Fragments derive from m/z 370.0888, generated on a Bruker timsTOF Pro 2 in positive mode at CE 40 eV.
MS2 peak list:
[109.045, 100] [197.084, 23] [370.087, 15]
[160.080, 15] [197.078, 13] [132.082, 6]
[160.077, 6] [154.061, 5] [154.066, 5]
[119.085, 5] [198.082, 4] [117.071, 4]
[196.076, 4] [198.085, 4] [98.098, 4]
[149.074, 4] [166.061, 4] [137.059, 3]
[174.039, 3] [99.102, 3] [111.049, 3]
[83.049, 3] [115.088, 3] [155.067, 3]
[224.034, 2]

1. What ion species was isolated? [M+Na]+
2. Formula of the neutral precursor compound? C18H18FNO3S
3. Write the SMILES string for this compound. O=C(CS(=O)(=O)Cc1ccccc1F)N1CCc2ccccc2C1
